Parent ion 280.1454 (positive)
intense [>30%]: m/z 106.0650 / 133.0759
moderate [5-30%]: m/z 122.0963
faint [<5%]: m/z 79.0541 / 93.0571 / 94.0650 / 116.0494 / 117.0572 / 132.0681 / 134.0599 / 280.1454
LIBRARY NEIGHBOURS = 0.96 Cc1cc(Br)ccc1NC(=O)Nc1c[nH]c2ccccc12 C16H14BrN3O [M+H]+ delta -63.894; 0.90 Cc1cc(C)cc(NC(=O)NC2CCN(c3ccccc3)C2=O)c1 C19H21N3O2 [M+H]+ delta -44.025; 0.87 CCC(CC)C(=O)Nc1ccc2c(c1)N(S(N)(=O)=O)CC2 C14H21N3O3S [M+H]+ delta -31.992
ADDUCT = [M+H]+
FORMULA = C17H17N3O
FRAGMENTS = 133.0759 C8H9N2+, 122.0963 C8H12N+, 106.0650 C7H8N+
SMILES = CCc1ccc(NC(=O)Nc2c[nH]c3ccccc23)cc1
INSTRUMENT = Orbitrap ID-X
COLLISION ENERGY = stepped or merged NCE 20/30/60
